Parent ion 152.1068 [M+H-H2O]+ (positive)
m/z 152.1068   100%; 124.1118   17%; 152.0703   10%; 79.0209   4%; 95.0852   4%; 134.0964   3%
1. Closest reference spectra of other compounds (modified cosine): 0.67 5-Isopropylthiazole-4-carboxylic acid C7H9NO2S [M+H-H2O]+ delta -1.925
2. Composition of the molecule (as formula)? C9H15NO2
3. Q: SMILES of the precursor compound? N1CC2CCCC(C1)C2C(=O)O
4. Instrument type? Orbitrap ID-X
5. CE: NCE 20
